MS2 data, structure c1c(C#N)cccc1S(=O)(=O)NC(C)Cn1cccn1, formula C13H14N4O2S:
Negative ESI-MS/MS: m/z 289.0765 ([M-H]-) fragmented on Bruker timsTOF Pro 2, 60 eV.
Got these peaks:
67.0312 / 1000 [C3H3N2-]
102.0358 / 168 [C7H4N-]
117.0461 / 88
65.0150 / 26 [C3HN2-]
Ion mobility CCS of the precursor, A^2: 163.3
